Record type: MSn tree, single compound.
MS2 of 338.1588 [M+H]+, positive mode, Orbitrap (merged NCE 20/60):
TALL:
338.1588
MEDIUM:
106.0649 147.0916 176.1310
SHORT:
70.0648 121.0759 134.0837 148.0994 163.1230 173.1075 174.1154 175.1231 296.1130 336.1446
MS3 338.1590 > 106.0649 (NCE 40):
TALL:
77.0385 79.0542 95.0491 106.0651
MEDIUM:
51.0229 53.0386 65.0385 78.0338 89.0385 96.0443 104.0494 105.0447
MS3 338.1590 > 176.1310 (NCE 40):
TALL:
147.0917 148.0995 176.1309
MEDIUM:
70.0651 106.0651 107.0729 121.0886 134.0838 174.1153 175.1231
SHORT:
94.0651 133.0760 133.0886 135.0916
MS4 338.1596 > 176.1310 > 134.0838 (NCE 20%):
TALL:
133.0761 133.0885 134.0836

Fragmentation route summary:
C16H19F3N5+ -(C9H11F3N4)-> C7H8N+
{"formula": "C16H18F3N5", "smiles": "Cc1cc(CNc2nccc(C(F)(F)F)n2)cc(N2CCCC2)n1"}
